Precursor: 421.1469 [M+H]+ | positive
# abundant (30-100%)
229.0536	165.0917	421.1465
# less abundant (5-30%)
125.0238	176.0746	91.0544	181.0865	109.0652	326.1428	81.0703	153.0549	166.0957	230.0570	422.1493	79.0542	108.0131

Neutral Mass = 420.1389
Formula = C17H28N2O6S2
Fragments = 326.1428 C16H24NO4S+, 229.0536 C10H13O4S+, 176.0746 C7H14NO2S+, 165.0917 C10H13O2+, 109.0652 C7H9O+, 91.0544 C7H7+, 81.0703 C6H9+, 79.0542 C6H7+
Smiles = CCOc1ccc(S(=O)(=O)NC2CCCCC2NS(C)(=O)=O)cc1OCC
Instrument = Bruker timsTOF Pro 2
Collision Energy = 20/40/60 eV combined
Ccs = 206.2
